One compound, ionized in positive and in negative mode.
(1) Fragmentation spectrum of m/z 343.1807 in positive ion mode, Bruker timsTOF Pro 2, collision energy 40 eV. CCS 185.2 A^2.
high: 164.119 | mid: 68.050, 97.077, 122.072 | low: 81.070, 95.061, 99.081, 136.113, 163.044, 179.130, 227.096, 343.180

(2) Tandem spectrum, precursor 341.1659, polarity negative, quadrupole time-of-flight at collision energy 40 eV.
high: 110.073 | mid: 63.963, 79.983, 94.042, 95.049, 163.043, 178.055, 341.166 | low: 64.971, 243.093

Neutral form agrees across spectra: 342.1734 from 343.1807 as [M+H]+; 342.1732 from 341.1659 as [M-H]-.
- what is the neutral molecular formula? C15H26N4O3S
- Note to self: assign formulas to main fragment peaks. from the [M+H]+ precursor, 164.119 C9H14N3+; 122.072 C6H8N3+; 68.050 C4H6N+
- Enter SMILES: CC(C)c1nc2n(n1)CCCC2NS(=O)(=O)CC1CCOCC1
